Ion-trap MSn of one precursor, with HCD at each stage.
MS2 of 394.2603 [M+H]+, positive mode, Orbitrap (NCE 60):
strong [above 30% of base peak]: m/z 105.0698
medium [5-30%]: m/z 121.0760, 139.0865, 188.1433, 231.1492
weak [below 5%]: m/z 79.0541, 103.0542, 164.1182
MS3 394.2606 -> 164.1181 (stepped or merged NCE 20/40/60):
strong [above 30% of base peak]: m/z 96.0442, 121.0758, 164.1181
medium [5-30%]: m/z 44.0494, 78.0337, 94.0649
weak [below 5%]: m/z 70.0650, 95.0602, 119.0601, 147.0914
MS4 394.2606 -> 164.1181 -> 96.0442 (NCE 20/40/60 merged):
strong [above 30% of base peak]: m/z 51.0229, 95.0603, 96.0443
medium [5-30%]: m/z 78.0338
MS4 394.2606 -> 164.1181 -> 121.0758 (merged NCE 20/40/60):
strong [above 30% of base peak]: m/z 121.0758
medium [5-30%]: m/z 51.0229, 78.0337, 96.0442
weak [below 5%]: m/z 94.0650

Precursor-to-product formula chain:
C23H32N5O+ -(C14H18N2O)-> C9H14N3+ -(C2H5N)-> C7H9N2+
1. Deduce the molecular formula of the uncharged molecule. C23H31N5O
2. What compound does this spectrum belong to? N-[1-(2-phenylethyl)piperidin-4-yl]-4-(pyridin-2-yl)piperazine-1-carboxamide
3. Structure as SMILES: O=C(NC1CCN(CCc2ccccc2)CC1)N1CCN(c2ccccn2)CC1
